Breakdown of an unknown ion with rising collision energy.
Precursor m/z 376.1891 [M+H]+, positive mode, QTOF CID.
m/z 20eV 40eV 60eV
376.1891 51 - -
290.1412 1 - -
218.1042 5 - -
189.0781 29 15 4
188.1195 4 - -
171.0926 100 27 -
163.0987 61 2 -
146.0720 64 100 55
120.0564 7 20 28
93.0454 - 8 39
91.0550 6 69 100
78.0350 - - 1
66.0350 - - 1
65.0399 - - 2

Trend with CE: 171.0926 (C11H11N2+) dominant early, 91.0550 (C7H7+) dominant late.
fragments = 189.0781 C9H9N4O+; 171.0926 C11H11N2+; 163.0987 C8H11N4+; 146.0720 C8H8N3+; 120.0564 C6H6N3+; 91.0550 C7H7+
formula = C20H21N7O
smiles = CC(NC(=O)NCc1ccc(Cn2ccnc2)cc1)c1nnc2ccccn12
